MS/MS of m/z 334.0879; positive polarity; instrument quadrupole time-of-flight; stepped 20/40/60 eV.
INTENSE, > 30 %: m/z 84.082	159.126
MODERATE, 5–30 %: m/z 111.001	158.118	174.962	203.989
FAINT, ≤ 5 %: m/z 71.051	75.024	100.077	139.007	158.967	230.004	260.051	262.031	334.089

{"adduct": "[M+H]+", "neutral_mass": "333.0802", "precursor_ion": "C14H21ClNO4S+", "fragments": "203.989 C7H7ClNO2S+, 174.962 C6H4ClO2S+, 159.126 C8H17NO2+, 111.001 C6H4Cl+, 84.082 C5H10N+", "formula": "C14H20ClNO4S", "rdbe": "5", "groups": "methoxy; sulfonamide; benzene ring; morpholine; aryl chloride", "smiles": "COCC1CN(S(=O)(=O)c2ccccc2Cl)CC(C)(C)O1"}
